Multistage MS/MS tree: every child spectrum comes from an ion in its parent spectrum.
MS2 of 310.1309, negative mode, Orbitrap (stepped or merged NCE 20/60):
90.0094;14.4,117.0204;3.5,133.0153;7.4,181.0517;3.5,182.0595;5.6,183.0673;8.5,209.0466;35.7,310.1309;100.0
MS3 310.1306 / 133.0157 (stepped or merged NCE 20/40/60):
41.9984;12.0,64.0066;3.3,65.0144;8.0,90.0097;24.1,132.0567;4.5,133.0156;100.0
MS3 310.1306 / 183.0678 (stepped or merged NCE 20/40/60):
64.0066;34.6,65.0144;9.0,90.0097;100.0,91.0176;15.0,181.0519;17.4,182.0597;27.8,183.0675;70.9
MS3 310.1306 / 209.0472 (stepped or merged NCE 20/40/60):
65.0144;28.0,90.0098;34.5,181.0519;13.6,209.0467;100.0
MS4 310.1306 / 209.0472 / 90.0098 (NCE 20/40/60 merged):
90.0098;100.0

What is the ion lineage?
C16H16N5O2-, minus C11H15NO gives C5HN4O-
C16H16N5O2-, minus C6H9NO2 gives C10H7N4-
C16H16N5O2-, minus C5H11NO gives C11H5N4O-, minus C7H5NO gives C4N3-
adduct	[M-H]-
formula	C16H17N5O2
smiles	c1(C#N)cnn(-c2ccccc2)c1NC(=O)CN1CCOCC1
